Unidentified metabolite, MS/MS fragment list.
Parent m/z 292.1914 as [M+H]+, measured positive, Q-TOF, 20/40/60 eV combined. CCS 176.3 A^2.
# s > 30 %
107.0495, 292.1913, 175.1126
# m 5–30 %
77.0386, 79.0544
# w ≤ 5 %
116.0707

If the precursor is [M+H]+, then M = 292.1914 - 1.0073 = 291.1841 Da.
The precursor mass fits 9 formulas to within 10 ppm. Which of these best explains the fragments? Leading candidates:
C17H25NO3 +2.3 ppm, 100%
C11H26N5O2P +5.9 ppm, 28%
C10H22FN7O2 +7.6 ppm, 28%
C17H25NO3 (+2.3 ppm, RDBE 6) gives the best fit to the product ions.
So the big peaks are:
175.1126 C12H15O+, loss of C5H11NO2
116.0707 C5H10NO2+, loss of C12H16O
107.0495 C7H7O+, loss of C10H19NO2
79.0544 C6H7+, loss of C11H19NO3
77.0386 C6H5+, loss of C11H21NO3; phenyl
Pieces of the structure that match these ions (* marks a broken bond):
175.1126 *Cc1cccc(OC2CCCC2)c1
116.0707 *N1CC(O)CC1CO
107.0495 *Cc1cccc(O*)c1
79.0544 *c1cccc(*)c1
Annotation: OCC1CC(O)CN1Cc1cccc(OC2CCCC2)c1, C17H25NO3
